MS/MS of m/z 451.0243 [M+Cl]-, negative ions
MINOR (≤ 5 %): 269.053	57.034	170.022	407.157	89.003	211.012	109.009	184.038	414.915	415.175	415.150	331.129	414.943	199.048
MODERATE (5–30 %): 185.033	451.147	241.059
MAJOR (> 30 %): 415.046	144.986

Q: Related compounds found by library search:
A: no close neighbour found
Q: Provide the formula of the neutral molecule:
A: C18H13ClF4N2O3
Q: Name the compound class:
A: Benzene and substituted derivatives / Trifluoromethylbenzenes
Q: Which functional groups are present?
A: amide, alcohol, nitrile, benzene ring, trifluoromethyl, aryl fluoride, aryl chloride
Q: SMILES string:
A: CC(O)(COc1ccc(Cl)c(F)c1)C(=O)Nc1ccc(C#N)c(C(F)(F)F)c1
Q: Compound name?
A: S-23
Q: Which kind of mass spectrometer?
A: Orbitrap ID-X
Q: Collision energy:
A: stepped or merged NCE 15/20/60
